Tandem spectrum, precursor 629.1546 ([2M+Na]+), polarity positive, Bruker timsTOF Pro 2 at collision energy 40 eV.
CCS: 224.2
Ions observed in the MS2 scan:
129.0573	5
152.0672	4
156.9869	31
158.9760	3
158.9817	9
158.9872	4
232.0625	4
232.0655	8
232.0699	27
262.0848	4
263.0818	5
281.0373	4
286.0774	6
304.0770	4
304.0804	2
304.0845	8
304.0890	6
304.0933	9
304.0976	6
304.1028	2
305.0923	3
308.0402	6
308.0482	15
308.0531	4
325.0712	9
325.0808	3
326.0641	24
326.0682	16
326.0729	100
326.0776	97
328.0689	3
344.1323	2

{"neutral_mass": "303.0819", "formula": "C15H11F2N3O2", "name": "5-(3,5-difluoropyridine-2-carbonyl)-2,3,4,5-tetrahydro-1H-1,5-benzodiazepin-2-one", "smiles": "O=C1CCN(C(=O)c2ncc(F)cc2F)c2ccccc2N1"}
